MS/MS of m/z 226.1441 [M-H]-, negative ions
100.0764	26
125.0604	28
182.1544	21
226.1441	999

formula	C12H21NO3
smiles	C(=O)(NC1CCC(C(=O)O)CC1)C(C)(C)C
instrument	Orbitrap ID-X
collision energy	20% (normalized)
